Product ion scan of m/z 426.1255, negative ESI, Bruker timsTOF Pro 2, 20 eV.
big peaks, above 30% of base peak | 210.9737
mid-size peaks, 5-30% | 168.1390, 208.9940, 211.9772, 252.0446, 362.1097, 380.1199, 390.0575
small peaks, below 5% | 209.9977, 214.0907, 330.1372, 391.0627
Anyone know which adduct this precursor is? [M+HCOO]-
Neutral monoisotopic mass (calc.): 381.1278
The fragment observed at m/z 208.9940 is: C9H6ClN2S-
Which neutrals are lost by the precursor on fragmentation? CH2O2 (formic acid from the adduct) to 380.1199
Molecular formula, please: C18H24ClN3O2S
Inferred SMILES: CC1CCCC(NC(=O)CS(=O)Cc2cn3cc(Cl)ccc3n2)C1C
